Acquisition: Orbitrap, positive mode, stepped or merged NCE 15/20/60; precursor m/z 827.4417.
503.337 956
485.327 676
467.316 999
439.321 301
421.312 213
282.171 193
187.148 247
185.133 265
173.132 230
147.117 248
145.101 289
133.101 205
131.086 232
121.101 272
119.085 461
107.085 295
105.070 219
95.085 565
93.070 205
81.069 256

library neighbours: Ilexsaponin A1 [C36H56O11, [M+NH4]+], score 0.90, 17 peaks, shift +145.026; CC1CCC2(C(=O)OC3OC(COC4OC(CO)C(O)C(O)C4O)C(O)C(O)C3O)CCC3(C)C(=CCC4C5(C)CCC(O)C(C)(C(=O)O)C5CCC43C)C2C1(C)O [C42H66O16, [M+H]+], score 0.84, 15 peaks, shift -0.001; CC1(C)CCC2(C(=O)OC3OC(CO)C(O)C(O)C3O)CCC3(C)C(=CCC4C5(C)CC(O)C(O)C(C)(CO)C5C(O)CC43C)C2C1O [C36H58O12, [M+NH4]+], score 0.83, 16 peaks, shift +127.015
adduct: [M+H]+
formula: C42H66O16
precursor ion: C42H67O16+
fragments: 503.337 C30H47O6+, 485.327 C30H45O5+, 467.316 C30H43O4+, 439.321 C29H43O3+, 145.101 C11H13+, 119.085 C9H11+, 107.085 C8H11+, 95.085 C7H11+
rdbe: 10
class: Prenol lipids / Triterpenoids
groups: carboxylic acid; ester; alcohol; glycoside
smiles: CC1(C)CCC2(C(=O)OC3OC(COC4OC(CO)C(O)C(O)C4O)C(O)C(O)C3O)CCC3(C)C(=CCC4C5(C)CCC(O)C(C)(C(=O)O)C5CCC43C)C2C1O
